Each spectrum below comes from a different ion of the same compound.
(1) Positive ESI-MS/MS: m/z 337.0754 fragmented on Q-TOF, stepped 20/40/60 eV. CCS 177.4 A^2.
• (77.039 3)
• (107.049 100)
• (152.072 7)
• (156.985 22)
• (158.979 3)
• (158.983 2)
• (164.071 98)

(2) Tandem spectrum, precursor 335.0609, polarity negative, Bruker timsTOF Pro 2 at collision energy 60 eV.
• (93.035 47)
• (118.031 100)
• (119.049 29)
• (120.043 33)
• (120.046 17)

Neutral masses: 336.0681 from 337.0754 as [M+H]+, 336.0682 from 335.0609 as [M-H]-.
Formula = C16H14ClFN2O3
Fragments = from the [M+H]+ precursor, 164.071 C9H10NO2+, 156.985 C7H3ClFO+, 107.049 C7H7O+, 77.039 C6H5+
Smiles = c1cc(F)c(Cl)c(C(=O)NCc2ccc(OCC(N)=O)cc2)c1
